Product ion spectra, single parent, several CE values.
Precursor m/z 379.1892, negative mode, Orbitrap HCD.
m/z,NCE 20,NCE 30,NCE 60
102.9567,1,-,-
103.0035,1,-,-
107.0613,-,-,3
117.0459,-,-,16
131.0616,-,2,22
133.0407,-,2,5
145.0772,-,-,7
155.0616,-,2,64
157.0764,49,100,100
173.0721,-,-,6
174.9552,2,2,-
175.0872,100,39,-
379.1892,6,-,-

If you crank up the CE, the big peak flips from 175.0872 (C10H11N2O-) to 157.0764 (C10H9N2-).
Q: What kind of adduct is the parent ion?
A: [M-H]-
Q: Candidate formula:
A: C20H24N6O2
Q: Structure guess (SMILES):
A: O=C(Nc1ccccc1N1CCCC1=O)NC1CCCN(c2ncccn2)C1
